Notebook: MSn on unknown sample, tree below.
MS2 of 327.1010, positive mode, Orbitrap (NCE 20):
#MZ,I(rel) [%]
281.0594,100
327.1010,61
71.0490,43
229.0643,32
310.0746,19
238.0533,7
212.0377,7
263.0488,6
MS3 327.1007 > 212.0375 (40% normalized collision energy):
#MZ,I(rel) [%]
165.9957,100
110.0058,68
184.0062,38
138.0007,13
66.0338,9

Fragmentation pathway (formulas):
C14H19N2O5S+ -(C5H9NO2)-> C9H10NO3S+
{"adduct": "[M+H]+", "formula": "C14H18N2O5S", "smiles": "O1CCCC1C(=O)Nc1sc(C(=O)OCC)c(C)c1C(N)=O"}
